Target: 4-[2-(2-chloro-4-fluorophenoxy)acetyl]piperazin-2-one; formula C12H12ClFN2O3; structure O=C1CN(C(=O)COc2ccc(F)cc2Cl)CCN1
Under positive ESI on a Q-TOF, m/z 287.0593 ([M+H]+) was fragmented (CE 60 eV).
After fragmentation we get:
[70.029, 10.1]|[71.060, 53.6]|[74.014, 2.1]|[75.023, 5.4]|[83.037, 3.1]|[83.060, 3.1]|[84.045, 4.6]|[85.052, 32.9]|[95.029, 13.3]|[99.056, 100.0]|[108.984, 7.2]|[128.991, 14.1]|[159.002, 3.2]
CCS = 163.3
